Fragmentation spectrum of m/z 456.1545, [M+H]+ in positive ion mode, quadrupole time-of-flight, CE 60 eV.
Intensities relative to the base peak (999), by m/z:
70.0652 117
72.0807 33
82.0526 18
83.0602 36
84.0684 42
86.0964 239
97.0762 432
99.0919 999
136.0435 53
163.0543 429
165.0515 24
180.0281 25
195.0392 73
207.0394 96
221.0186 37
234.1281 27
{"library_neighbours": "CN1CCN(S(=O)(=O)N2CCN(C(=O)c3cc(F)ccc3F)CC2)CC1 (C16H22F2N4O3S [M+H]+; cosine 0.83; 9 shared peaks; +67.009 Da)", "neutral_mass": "455.1461", "candidate_formulas": "C19H26FN5O3S2 (+2.4 ppm), C18H22FN5O8 (+4.4 ppm), C14H27F2NO13 (+4.8 ppm), C20H29Cl2F2NO4 (+6.7 ppm); 257 CHNOPSFCl formulas within 10 ppm", "formula": "C19H26FN5O3S2", "fragments": "207.0394 C10H8FN2S+; 195.0392 C9H8FN2S+; 136.0435 C4H10NO2S+; 99.0919 C5H11N2+; 97.0762 C5H9N2+; 86.0964 C5H12N+; 84.0684 C4H8N2+; 70.0652 C4H8N+", "smiles": "CCN(CC)S(=O)(=O)N1CCN(CC(=O)Nc2nc(-c3ccc(F)cc3)cs2)CC1"}
